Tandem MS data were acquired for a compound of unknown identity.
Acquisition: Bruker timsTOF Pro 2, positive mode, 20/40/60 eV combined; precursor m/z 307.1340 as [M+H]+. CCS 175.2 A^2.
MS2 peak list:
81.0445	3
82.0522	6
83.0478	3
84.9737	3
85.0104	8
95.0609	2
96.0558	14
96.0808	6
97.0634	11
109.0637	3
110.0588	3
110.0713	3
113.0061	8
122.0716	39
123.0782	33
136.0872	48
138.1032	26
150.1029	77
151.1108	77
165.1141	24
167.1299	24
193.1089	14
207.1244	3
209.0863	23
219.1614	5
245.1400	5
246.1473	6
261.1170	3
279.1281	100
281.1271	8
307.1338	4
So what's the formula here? C13H18N6OS. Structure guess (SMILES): N(Cc1nnc2n1CCCCC2)C(=O)c1snnc1CC. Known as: 4-ethyl-N-({5H,6H,7H,8H,9H-[1,2,4]triazolo[4,3-a]azepin-3-yl}methyl)-1,2,3-thiadiazole-5-carboxamide.
